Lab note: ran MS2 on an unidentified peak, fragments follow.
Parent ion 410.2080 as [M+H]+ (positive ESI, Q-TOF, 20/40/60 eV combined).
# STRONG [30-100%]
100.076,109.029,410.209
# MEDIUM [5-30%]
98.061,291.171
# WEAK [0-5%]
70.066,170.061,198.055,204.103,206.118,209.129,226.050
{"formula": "C23H27N3O4", "rdbe": "12", "groups": "amide; tertiary amine; nitrile; benzene ring; piperidine; morpholine; furan", "smiles": "N#Cc1cccc(OCc2ccoc2C(=O)N2CCCC(CN3CCOCC3)C2)c1"}
